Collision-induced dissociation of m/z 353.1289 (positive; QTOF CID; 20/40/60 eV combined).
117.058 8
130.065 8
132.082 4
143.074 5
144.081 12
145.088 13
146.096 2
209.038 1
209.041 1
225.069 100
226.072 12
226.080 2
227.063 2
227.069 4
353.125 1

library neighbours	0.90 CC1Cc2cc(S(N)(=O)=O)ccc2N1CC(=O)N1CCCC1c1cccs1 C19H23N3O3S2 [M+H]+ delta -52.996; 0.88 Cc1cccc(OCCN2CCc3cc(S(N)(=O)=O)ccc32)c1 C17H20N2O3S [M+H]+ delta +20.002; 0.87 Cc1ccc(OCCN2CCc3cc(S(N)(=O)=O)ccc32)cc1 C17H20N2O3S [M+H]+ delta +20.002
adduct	[M+H]+
formula	C15H20N4O4S
name	1-{[3-(2-methoxyethyl)-1,2,4-oxadiazol-5-yl]methyl}-1,2,3,4-tetrahydroquinoline-7-sulfonamide
smiles	COCCc1noc(CN2CCCc3ccc(S(N)(=O)=O)cc32)n1
